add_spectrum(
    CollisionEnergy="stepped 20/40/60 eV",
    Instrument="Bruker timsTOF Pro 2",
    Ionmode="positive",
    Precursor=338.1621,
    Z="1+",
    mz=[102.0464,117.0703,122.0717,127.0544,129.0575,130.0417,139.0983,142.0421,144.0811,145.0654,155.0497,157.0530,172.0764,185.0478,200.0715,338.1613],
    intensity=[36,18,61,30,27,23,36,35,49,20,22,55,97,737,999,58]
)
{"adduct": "[M+H]+", "formula": "C18H19N5O2", "smiles": "COc1ccccc1-c1c[nH]cc1C(=O)NCCNc1ncccn1"}
